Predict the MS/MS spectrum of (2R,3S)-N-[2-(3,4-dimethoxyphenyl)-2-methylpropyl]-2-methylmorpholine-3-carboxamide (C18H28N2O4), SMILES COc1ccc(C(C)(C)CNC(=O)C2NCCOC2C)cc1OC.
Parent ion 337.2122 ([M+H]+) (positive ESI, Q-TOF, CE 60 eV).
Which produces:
72.0803:13[C4H10N+] 82.0648:31[C5H8N+] 100.0758:100[C5H10NO+] 107.0488:18[C7H7O+] 124.0519:12[C7H8O2+] 136.0520:14[C8H8O2+] 138.0677:21[C8H10O2+] 151.0756:72[C9H11O2+]
Collision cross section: 176.4
